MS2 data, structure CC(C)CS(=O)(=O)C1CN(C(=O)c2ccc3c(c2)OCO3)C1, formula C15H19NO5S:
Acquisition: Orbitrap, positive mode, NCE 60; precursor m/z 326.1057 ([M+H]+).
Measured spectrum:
strong (>30%): 149.0230 [C8H5O3+]
medium (5-30%): 121.0280 [C7H5O2+] 65.0383 [C5H5+] 139.0386
